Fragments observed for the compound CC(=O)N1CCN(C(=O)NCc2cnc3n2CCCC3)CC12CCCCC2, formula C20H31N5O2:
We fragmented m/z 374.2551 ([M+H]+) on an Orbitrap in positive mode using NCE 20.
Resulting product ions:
{"peak_list": [[123.0915,26],[135.0916,53],[178.0975,8],[374.2545,100]]}
